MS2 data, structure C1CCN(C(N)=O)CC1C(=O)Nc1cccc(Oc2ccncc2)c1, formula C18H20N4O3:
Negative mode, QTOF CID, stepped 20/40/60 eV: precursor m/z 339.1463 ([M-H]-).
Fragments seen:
mz,intensity,formula
296.142,100,C17H18N3O2-
185.071,38,C11H9N2O-
94.030,34,C5H4NO-
185.078,14,
151.085,8,
144.045,3,C9H6NO-
Ion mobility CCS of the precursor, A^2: 185.7
